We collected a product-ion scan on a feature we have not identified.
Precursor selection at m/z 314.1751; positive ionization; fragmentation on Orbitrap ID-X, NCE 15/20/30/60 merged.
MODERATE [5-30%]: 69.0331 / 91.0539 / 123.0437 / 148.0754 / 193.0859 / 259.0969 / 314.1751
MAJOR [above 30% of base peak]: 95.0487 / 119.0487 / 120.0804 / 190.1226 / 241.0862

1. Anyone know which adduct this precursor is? [M+H]+
2. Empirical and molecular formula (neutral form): C19H23NO3
3. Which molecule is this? N-(3,4-dimethylphenyl)-4-(2-methoxyphenoxy)butanamide
4. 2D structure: C(CCOc1ccccc1OC)C(=O)Nc1ccc(C)c(C)c1
